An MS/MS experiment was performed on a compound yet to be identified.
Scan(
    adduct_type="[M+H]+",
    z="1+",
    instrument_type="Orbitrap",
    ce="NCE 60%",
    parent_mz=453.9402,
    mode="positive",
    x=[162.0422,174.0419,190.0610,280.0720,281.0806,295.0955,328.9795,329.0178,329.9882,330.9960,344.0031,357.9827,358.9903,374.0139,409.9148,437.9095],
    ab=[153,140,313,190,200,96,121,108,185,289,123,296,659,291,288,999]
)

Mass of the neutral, [M+H]+ basis: 453.9402 - 1.0073 = 452.9329 Da
The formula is C16H13Br2N3O3 (+1.2 ppm, RDBE 11).
Fragment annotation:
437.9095 C15H10Br2N3O3+, loss of CH4
374.0139 C16H13BrN3O3+, loss of hydrogen bromide (BrH)
358.9903 C15H10BrN3O3+, loss of CH4Br
357.9827 C15H9BrN3O3+, loss of CH5Br
190.0610 C9H8N3O2+, loss of C7H6Br2O
Top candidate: WHI-P97, C16H13Br2N3O3, SMILES COc1cc2ncnc(Nc3cc(Br)c(O)c(Br)c3)c2cc1OC
Compound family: Benzodiazines
